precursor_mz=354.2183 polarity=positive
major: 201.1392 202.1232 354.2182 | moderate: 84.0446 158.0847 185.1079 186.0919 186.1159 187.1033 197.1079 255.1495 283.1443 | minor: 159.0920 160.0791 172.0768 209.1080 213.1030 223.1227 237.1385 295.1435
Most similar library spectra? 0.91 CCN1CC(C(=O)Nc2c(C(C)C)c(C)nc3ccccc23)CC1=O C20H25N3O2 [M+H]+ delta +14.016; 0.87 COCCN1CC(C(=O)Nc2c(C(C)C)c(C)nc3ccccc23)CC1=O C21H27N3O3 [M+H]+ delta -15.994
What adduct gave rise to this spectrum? [M+H]+
Formulas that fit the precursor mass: C15H33Cl2N5 (-0.8 ppm), C21H27N3O2 (+2.0 ppm), C19H32NO3P (-2.7 ppm), C10H27N9O5 (-7.1 ppm); 31 CHNOPSFCl formulas within 10 ppm
Neutral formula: C21H27N3O2
Key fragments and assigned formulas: 283.1443 C17H19N2O2+, 255.1495 C16H19N2O+, 201.1392 C13H17N2+, 197.1079 C13H13N2+, 186.1159 C12H14N2+, 185.1079 C12H13N2+, 158.0847 C10H10N2+, 84.0446 C4H6NO+
Identify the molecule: N-[2-methyl-3-(propan-2-yl)quinolin-4-yl]-5-oxo-1-(propan-2-yl)pyrrolidine-3-carboxamide
SMILES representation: Cc1nc2ccccc2c(NC(=O)C2CC(=O)N(C(C)C)C2)c1C(C)C
Instrument: Bruker timsTOF Pro 2
Energy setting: stepped 20/40/60 eV
Collision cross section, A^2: 186.4
